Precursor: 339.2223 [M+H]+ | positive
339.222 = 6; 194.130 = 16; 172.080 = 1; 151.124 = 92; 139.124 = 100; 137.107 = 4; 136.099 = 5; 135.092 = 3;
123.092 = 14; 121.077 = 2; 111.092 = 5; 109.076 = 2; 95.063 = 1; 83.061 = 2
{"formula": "C17H30N4OS", "fragments": "194.130 C10H16N3O+, 151.124 C9H15N2+, 139.124 C8H15N2+, 123.092 C7H11N2+, 111.092 C6H11N2+", "smiles": "CCSC1CCC(NC(=O)NCc2c(CC)nn(C)c2CC)C1", "instrument": "Bruker timsTOF Pro 2", "collision_energy": "stepped 20/40/60 eV", "ccs": "190.0"}
